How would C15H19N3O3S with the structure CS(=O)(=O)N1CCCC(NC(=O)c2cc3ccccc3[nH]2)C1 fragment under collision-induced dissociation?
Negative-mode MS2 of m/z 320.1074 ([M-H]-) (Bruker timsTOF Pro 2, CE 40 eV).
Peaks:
strong (>30%): [93.9974	116.0510	242.1305]
medium (5-30%): [159.0566]
weak (<5%): [78.9738	78.9869	141.0459	177.0695	225.1048]
CCS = 175.1
